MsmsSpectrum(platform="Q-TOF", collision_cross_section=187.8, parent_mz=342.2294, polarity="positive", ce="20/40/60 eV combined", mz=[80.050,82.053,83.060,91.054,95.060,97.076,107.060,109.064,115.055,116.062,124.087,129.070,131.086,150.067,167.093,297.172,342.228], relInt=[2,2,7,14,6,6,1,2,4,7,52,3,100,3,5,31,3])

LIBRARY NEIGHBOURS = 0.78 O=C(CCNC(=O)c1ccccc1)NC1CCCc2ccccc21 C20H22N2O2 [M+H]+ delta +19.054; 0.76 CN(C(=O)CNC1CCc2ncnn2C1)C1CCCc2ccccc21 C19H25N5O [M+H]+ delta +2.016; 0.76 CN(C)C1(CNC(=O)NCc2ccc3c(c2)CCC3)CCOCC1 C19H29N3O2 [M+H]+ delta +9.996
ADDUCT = [M+H]+
FORMULA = C19H27N5O
NEUTRAL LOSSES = C2H7N (dimethylamine or ethylamine) to 297.172
SMILES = CN(C)C(CNC(=O)NCc1ccc2c(c1)CCC2)c1cnn(C)c1
